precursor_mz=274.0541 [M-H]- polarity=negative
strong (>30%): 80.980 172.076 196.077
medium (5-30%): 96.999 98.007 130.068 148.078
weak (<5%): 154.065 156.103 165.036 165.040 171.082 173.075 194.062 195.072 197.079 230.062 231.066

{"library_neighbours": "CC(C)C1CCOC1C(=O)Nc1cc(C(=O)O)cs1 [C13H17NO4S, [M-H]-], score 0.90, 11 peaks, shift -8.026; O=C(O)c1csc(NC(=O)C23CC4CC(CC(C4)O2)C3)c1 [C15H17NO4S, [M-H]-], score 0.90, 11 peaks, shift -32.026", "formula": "C14H13NO3S", "fragments": "148.078 C9H10NO-, 130.068 C9H8N-, 98.007 C4H4NS-, 96.999 C4H3NS-, 80.980 C4HS-", "rdbe": "9", "smiles": "Cc1ccc(C)c(C(=O)Nc2cc(C(=O)O)cs2)c1", "name": "5-(2,5-dimethylbenzamido)thiophene-3-carboxylic acid", "instrument": "Bruker timsTOF Pro 2", "collision_energy": "40 eV", "ccs": "164.8"}
